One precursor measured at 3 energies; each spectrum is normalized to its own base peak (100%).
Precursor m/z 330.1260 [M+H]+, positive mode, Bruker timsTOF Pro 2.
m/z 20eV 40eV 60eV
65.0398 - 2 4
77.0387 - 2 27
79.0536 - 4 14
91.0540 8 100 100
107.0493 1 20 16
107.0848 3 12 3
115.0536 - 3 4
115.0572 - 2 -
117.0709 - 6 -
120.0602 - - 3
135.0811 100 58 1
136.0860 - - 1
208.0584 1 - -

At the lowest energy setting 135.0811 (C9H11O+) is the base peak; at the highest, 91.0540 (C7H7+) is.
{"fragments": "135.0811 C9H11O+, 107.0848 C8H11+, 107.0493 C7H7O+, 91.0540 C7H7+, 79.0536 C6H7+, 77.0387 C6H5+", "formula": "C17H19N3O2S", "smiles": "c1ccc(OCC)c(CSCCn2nc3ccccn3c2=O)c1", "name": "2-(2-{[(2-ethoxyphenyl)methyl]sulfanyl}ethyl)-2H,3H-[1,2,4]triazolo[4,3-a]pyridin-3-one"}
